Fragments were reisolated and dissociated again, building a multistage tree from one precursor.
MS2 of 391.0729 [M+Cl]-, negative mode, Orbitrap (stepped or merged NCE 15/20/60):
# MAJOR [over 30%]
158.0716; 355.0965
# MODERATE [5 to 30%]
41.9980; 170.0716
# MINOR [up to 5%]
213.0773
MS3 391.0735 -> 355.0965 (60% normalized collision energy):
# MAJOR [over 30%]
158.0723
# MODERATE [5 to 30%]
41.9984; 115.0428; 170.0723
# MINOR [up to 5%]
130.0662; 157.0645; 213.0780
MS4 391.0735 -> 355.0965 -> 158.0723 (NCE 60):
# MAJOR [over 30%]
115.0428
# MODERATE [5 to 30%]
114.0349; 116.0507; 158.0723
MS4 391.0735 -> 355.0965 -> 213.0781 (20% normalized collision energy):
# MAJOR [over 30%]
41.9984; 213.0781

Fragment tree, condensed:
C18H17Cl2N4O2- -(ClH)-> C18H16ClN4O2- -(C9H8ClNO2)-> C9H8N3-
C18H17Cl2N4O2- -(ClH)-> C18H16ClN4O2- -(C7H7ClO)-> C11H9N4O-
formula: C18H17ClN4O2
smiles: COc1cc(Cl)cc(C(=O)NCCc2nc(-c3ccccc3)n[nH]2)c1
